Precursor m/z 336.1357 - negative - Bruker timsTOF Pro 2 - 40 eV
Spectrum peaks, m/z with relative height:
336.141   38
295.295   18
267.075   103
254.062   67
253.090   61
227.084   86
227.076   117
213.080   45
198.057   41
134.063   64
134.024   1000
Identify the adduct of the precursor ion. [M-H]-. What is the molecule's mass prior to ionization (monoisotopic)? 337.1426. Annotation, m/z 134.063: C8H8NO-. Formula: C19H19N3O3. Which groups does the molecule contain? amide, nitrile, benzene ring. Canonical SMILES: CC(=O)Nc1ccc(C(=O)Nc2cccc(OCCCC#N)c2)cc1.
